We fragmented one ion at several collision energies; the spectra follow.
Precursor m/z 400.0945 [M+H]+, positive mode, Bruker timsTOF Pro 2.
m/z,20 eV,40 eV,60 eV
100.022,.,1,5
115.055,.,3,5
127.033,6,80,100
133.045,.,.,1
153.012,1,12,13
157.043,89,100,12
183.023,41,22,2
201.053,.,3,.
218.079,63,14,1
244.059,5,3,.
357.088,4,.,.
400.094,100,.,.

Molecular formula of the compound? C17H16F3N3O3S
Can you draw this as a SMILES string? O=C(Nc1nc2c(s1)COCC2)NC1(c2cccc(OC(F)(F)F)c2)CC1
